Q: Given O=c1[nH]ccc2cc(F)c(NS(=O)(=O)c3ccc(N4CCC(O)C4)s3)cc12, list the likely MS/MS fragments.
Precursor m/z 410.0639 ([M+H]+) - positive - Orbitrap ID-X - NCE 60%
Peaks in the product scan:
169.0558 <100> C8H11NOS+; 125.0293 <19> C6H7NS+; 97.0105 <11>; 168.0481 <5> C8H10NOS+; 151.0450 <4> C8H9NS+; 110.0058 <4> C5H4NS+.
